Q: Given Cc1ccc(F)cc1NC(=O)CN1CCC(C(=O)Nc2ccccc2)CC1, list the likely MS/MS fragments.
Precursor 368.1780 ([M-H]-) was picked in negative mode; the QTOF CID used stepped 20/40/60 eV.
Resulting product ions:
92.051 273
124.057 395 C7H7FN-
163.067 51 C9H8FN2-
174.093 45 C11H12NO-
181.078 507 C9H10FN2O-
215.119 31 C13H15N2O-
243.114 25 C14H15N2O2-
275.120 167 C15H16FN2O2-
368.178 999 C21H23FN3O2-
